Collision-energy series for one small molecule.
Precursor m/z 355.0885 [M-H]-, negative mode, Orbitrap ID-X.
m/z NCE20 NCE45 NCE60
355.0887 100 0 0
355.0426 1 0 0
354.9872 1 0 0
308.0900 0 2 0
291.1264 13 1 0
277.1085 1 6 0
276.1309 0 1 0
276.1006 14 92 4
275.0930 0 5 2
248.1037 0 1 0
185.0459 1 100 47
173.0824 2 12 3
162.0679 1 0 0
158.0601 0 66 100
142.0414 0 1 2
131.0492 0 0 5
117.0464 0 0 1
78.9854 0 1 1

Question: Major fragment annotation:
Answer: 276.1006 C16H12N4O-; 185.0459 C9H5N4O-
Question: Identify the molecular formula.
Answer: C17H16N4O3S
Question: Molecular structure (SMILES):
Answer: CS(=O)(=O)Cc1ccc(C(=O)Nc2cccc(-c3ncn[nH]3)c2)cc1
